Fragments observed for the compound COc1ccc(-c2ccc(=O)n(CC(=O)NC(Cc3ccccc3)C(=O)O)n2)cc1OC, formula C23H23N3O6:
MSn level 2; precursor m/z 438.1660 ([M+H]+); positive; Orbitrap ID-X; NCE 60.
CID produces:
mz 217.0864 abund 100, mz 213.0660 abund 77 (C12H9N2O2+), mz 214.0739 abund 68 (C12H10N2O2+), mz 229.0611 abund 47 (C12H9N2O3+), mz 245.0925 abund 46 (C13H13N2O3+), mz 230.0688 abund 36 (C12H10N2O3+), mz 201.0658 abund 20 (C11H9N2O2+), mz 173.0599 abund 18 (C11H9O2+), mz 202.0731 abund 17 (C11H10N2O2+), mz 216.0659 abund 8 (C12H10NO3+), mz 183.0555 abund 8 (C11H7N2O+), mz 199.0506 abund 7 (C11H7N2O2+)
